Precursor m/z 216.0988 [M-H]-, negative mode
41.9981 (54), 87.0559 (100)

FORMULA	C8H15N3O4
NEUTRAL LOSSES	C5H7NO3 (pyroglutamic acid) to 87.0559
CLASS	Carboxylic acids and derivatives / Amino acids, peptides, and analogues
SMILES	CC(N)C(=O)NC(CCC(N)=O)C(=O)O
NAME	l-Alanyl-l-glutamine
INSTRUMENT	Orbitrap ID-X
COLLISION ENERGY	NCE 60%
